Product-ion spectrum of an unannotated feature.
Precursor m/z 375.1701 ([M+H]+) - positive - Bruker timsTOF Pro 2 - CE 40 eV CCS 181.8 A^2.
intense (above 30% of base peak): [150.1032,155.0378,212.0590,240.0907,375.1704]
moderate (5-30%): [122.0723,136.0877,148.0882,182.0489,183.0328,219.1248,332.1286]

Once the [M+H]+ adduct is accounted for, M = 375.1701 - 1.0073 = 374.1628 Da.
Accurate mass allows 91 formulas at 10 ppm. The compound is C18H23ClN6O (+1.7 ppm, 10 rings plus double bonds).
Here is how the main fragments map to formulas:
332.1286 C16H19ClN5O+, loss of C2H5N
240.0907 C11H15ClN3O+, loss of C7H9N3
212.0590 C9H11ClN3O+, loss of C9H13N3
155.0378 C7H8ClN2+, loss of C11H16N4O
150.1032 C8H12N3+, loss of C10H12ClN3O
Pretty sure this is 1-[5-chloro-2-(propan-2-yl)pyrimidine-4-carbonyl]-4-(6-methylpyridazin-3-yl)-1,4-diazepane, C18H23ClN6O, SMILES Cc1ccc(N2CCCN(C(=O)c3nc(C(C)C)ncc3Cl)CC2)nn1.
